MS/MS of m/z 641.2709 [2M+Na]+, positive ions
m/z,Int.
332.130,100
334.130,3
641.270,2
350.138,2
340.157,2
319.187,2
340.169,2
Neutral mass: 309.1399
Formula: C16H23NO3S
Which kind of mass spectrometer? Bruker timsTOF Pro 2
Energy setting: 20 eV
CCS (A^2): 251.8
